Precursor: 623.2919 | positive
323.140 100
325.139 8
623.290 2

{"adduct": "[2M+Na]+", "formula": "C14H24N2O3S", "fragments": "323.140 C14H24N2NaO3S+", "instrument": "Bruker timsTOF Pro 2", "collision_energy": "20/40/60 eV combined", "ccs": "238.8"}
